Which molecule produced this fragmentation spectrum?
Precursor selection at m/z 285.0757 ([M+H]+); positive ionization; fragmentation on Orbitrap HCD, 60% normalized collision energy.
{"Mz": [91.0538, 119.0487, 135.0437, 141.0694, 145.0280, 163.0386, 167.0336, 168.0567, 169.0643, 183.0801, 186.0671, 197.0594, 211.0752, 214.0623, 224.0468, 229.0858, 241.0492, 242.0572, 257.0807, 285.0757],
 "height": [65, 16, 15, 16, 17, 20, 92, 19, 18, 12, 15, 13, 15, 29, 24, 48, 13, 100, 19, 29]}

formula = C16H12O5
class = Isoflavonoids
smiles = COc1cc(O)c2c(=O)c(-c3ccc(O)cc3)coc2c1
name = Prunetin
main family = Fabaceae
